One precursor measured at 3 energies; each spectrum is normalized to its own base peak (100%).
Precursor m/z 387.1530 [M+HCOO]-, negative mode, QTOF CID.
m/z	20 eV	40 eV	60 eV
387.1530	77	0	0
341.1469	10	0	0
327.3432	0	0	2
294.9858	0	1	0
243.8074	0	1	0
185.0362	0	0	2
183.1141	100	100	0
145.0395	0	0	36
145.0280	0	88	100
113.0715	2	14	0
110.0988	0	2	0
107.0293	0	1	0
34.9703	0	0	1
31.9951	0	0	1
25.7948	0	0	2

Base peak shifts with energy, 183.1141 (C9H15N2O2-) first, then 145.0280 (C7H4F3-) at the top of the ramp.
fragments: 341.1469 C17H20F3N2O2-; 183.1141 C9H15N2O2-; 145.0280 C7H4F3-; 113.0715 C5H9N2O-
formula: C17H21F3N2O2
smiles: O=C(NCCc1cc(F)c(F)c(F)c1)NC1CCOC(C2CC2)C1
name: 1-(2-cyclopropyloxan-4-yl)-3-[2-(3,4,5-trifluorophenyl)ethyl]urea
